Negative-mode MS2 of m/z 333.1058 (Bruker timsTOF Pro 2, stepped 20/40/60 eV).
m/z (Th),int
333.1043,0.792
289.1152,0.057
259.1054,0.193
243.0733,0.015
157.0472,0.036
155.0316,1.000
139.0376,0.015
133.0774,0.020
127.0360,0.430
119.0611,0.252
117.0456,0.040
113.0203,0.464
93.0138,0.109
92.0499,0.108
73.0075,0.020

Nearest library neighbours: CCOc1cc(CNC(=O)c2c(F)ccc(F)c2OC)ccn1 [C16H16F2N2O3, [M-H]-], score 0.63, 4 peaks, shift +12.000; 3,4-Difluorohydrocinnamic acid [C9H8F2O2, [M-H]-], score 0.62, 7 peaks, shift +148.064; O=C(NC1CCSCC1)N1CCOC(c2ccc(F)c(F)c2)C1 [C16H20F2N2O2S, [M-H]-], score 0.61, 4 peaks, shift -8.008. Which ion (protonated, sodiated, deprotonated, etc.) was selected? [M-H]-. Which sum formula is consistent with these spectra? C17H16F2N2O3. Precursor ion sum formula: C17H15F2N2O3-. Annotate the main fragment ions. 289.1152 C16H15F2N2O-; 259.1054 C15H13F2N2-; 155.0316 C8H5F2O-; 127.0360 C7H5F2-; 119.0611 C7H7N2-; 113.0203 C6H3F2-; 93.0138 C6H2F-; 92.0499 C6H6N-. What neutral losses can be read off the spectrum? CO2 (carbon dioxide) to 289.1152. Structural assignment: N1(Cc2ncccc2C(=O)O)CCOC(c2ccc(F)c(F)c2)C1.
